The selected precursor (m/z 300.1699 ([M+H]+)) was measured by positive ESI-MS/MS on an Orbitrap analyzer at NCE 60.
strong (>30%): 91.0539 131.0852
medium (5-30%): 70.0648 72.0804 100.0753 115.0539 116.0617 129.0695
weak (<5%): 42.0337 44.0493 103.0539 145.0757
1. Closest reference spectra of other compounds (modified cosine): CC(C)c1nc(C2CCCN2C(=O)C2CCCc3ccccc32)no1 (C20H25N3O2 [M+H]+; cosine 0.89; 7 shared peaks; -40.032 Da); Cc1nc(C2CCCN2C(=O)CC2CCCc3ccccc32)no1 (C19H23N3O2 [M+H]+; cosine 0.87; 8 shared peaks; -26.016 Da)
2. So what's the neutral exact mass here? 299.1634
3. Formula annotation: C17H21N3O2
4. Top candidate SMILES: CN1CCOC(c2nc(Cc3ccc4c(c3)CCC4)no2)C1
